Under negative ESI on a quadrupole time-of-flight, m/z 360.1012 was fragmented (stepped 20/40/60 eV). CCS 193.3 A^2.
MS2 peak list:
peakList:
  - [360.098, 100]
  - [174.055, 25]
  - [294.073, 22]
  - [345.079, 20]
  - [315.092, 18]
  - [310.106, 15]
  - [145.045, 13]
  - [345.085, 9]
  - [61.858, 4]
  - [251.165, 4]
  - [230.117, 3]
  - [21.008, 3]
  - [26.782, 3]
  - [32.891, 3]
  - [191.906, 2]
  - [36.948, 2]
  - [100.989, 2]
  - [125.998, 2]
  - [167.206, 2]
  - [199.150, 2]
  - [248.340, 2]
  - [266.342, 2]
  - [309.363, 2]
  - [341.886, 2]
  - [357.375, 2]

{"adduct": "[M-H]-", "formula": "C19H20ClNO4", "groups": "amide; phenol; methoxy; benzene ring; aryl chloride", "smiles": "COc1cc2c(cc1OC)CCN(C(=O)c1cc(O)ccc1Cl)CC2"}
